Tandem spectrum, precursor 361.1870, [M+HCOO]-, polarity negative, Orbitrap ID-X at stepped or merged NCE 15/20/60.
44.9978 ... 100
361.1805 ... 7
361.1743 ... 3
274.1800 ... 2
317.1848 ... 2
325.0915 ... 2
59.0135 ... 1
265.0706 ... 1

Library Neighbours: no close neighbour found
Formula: C16H28O6
Precursor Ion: C17H29O8-
Fragments: 44.9978 CHO2-
Class: Prenol lipids / Terpene glycosides
Np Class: Terpenoids > Monoterpenoids > Acyclic monoterpenoids
Smiles: C(C)(=CCOC1OC(CO)C(O)C(O)C1O)CCC=C(C)C
Name: Geranyl beta-D-glucopyranoside
Main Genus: Zingiber
